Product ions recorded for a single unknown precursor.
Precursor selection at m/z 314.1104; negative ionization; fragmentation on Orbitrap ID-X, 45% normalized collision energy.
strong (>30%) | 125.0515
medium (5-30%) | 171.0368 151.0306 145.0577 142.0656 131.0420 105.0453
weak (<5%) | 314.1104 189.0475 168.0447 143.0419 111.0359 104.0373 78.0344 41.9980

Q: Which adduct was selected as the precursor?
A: [M-H]-
Q: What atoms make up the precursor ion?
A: C17H14F2N3O-
Q: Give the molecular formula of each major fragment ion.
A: 145.0577 C6H7F2N2-; 142.0656 C10H8N-; 131.0420 C5H5F2N2-; 125.0515 C6H6FN2-; 111.0359 C5H4FN2-; 105.0453 C6H5N2-
Q: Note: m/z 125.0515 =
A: C6H6FN2-
Q: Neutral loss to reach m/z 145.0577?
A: C11H7NO
Q: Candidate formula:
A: C17H15F2N3O
Q: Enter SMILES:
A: Cc1cc(C(F)F)nn1CC(=O)Nc1cccc2ccccc12
